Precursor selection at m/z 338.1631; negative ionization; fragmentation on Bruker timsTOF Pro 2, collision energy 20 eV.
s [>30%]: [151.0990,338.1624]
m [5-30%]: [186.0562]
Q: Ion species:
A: [M-H]-
Q: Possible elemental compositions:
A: C18H21N5O2 (+2.5 ppm), C14H26FNO7 (+3.1 ppm), C12H23F2N5O4 (-4.2 ppm); 33 CHNOPSFCl formulas within 10 ppm
Q: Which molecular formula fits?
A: C18H21N5O2
Q: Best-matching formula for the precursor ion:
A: C18H20N5O2-
Q: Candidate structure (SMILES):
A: COc1cccc2[nH]cc(CC(=O)N3CCCC(c4nnc[nH]4)C3)c12
